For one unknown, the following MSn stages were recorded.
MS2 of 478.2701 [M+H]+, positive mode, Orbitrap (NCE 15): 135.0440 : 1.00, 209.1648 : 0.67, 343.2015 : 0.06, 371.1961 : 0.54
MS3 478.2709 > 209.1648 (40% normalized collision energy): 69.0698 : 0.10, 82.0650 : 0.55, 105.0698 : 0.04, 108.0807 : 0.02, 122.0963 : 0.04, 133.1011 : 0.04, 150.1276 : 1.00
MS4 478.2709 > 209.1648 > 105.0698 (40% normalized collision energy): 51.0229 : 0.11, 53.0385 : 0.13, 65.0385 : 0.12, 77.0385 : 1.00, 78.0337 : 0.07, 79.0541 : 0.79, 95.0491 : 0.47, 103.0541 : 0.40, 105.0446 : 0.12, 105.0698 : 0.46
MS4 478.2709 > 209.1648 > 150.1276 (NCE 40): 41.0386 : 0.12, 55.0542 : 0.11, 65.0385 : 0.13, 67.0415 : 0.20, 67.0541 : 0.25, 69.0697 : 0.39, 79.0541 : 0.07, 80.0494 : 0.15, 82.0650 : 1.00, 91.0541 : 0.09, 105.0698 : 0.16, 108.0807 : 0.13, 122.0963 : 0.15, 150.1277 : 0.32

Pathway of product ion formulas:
C28H36N3O4+ -(C16H15NO3)-> C12H21N2O+ -(C2H5NO)-> C10H16N+
- Best-fit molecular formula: C28H35N3O4
- Structural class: Benzene and substituted derivatives / Benzoic acids and derivatives
- In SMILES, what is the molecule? COc1ccc(C(=O)N(C2CCCC2)C2(C(=O)NCc3ccccc3)CCN(C(C)=O)CC2)cc1
- Compound: 1-ACETYL-N-BENZYL-4-(N-CYCLOPENTYL4-METHOXYBENZAMIDO)PIPERIDINE-4-CARBOXAMIDE
